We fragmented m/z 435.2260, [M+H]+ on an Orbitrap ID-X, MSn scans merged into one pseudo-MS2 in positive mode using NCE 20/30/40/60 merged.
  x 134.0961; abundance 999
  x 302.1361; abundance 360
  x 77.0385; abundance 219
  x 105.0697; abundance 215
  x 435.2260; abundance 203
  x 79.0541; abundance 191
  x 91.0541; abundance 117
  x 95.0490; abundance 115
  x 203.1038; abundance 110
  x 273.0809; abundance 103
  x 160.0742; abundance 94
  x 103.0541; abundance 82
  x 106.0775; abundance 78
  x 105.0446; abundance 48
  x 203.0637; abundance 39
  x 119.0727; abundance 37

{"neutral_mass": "434.2179", "formula": "C22H26N8O2", "fragments": "302.1361 C13H16N7O2+; 134.0961 C9H12N+; 77.0385 C6H5+", "diagnostic_ions": "77.0385 = phenyl", "smiles": "C1CN(c2ncnc3c2nnn3C)CCN1C(=O)C1CC(=O)N(c2ccc(C)c(C)c2)C1"}
